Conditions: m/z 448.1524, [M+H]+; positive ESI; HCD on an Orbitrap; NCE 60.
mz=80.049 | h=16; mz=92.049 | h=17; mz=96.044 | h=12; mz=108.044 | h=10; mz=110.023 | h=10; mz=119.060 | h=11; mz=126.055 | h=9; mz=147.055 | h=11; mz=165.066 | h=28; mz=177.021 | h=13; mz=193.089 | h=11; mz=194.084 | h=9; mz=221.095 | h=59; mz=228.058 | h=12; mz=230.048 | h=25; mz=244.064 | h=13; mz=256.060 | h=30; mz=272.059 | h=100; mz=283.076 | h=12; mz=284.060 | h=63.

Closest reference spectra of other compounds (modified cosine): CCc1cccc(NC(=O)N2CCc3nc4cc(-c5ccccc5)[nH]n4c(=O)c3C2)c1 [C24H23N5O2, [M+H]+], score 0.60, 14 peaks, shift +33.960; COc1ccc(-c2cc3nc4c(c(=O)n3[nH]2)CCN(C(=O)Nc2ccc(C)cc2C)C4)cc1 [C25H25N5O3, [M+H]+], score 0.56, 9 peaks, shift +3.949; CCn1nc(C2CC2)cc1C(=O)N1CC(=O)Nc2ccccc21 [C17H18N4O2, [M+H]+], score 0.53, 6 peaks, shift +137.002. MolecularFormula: C24H22ClN5O2. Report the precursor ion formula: C24H23ClN5O2+. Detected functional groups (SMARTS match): urea, benzene ring, pyrazole, pyrimidine, aryl chloride. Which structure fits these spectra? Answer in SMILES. C(C)c1ccc(NC(=O)N2CCc3nc4cc(-c5ccccc5Cl)[nH]n4c(=O)c3C2)cc1.
